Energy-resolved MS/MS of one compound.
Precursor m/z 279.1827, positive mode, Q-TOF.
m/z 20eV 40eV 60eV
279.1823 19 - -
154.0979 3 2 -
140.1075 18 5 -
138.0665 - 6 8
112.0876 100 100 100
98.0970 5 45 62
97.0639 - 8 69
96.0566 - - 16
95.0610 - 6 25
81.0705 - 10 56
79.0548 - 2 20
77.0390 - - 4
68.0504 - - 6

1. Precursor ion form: [M+H-H2O]+
2. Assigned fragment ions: 140.1075 C8H14NO+, 112.0876 C5H10N3+, 98.0970 C6H12N+, 97.0639 C6H9O+, 96.0566 C4H6N3+, 95.0610 C5H7N2+, 81.0705 C6H9+, 79.0548 C6H7+
3. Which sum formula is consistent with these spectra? C14H24N4O3
4. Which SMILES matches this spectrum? O=C(CN1CCCC(N2CCNC2=O)C1)N1CCOCC1
